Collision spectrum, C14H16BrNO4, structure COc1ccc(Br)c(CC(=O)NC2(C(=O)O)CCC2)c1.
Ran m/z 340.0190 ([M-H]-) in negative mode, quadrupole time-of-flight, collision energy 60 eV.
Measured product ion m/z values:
78.918:26[Br-] 86.024:68[C3H4NO2-] 94.029:2[C5H4NO-] 96.044:39[C5H6NO-] 114.056:100[C5H8NO2-] 209.932:2[C8H3BrO2-]
Collision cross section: 180.4
